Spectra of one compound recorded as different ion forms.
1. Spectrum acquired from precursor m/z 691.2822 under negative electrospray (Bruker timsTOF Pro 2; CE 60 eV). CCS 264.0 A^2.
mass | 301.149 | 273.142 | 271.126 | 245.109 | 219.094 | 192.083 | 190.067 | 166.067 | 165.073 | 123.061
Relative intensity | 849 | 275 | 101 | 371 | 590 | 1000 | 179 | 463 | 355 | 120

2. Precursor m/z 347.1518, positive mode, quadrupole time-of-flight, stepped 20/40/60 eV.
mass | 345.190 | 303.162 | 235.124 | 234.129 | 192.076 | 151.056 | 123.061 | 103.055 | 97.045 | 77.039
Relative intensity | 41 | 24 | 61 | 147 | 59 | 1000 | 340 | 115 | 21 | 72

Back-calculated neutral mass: 346.1447 from 691.2822 as [2M-H]-; 346.1445 from 347.1518 as [M+H]+.
formula: C17H19FN4O3
fragments: from the [2M-H]- precursor, 192.083 C11H11FNO-; 190.067 C11H9FNO-; 166.067 C9H9FNO-; 165.073 C10H10FO-; 123.061 C8H8F-
smiles: Cc1cc(C(=O)N2CCC(n3cc(C(=O)O)nn3)CC2)cc(C)c1F
